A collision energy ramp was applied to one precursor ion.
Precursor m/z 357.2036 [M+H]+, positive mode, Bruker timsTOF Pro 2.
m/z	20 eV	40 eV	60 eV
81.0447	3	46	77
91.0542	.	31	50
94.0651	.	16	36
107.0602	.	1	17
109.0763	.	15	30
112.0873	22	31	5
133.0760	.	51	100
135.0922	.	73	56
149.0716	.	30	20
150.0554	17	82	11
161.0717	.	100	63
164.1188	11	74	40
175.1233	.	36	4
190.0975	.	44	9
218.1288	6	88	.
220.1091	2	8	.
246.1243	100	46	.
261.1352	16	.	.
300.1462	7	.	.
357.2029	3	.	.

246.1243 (C13H16N3O2+) rules the low-energy spectrum, and 133.0760 (C8H9N2+) rules the high-energy one.
Major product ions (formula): 261.1352 C13H17N4O2+, 246.1243 C13H16N3O2+, 218.1288 C12H16N3O+, 190.0975 C10H12N3O+, 175.1233 C11H15N2+, 164.1188 C9H14N3+, 161.0717 C9H9N2O+, 150.0554 C8H8NO2+. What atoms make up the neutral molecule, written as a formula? C18H24N6O2. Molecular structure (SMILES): Cc1c(C2C(C(=O)N(C)Cc3cc[nH]n3)CC(=O)N2C2CC2)cnn1C.
